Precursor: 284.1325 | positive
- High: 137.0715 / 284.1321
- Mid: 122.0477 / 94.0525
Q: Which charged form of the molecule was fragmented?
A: [M+H]+
Q: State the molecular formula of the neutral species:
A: C12H15F2N5O
Q: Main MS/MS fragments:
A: 137.0715 C7H9N2O+
Q: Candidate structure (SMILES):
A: CC(C)c1cc(C(=O)Nc2cnn(CC(F)F)c2)n[nH]1
Q: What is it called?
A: N-[1-(2,2-difluoroethyl)-1H-pyrazol-4-yl]-5-(propan-2-yl)-1H-pyrazole-3-carboxamide
Q: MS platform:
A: Bruker timsTOF Pro 2
Q: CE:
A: stepped 20/40/60 eV
Q: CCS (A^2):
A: 169.9
